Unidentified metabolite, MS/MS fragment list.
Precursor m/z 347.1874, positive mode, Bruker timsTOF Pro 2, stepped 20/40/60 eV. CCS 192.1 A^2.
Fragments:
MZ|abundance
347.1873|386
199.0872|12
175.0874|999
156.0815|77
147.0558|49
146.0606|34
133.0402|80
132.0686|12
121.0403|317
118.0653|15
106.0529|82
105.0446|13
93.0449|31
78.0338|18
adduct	[M+H]+
formula	C21H22N4O
smiles	O=C(NCCc1cccc2cccnc12)c1ccc(NCC2CC2)nc1
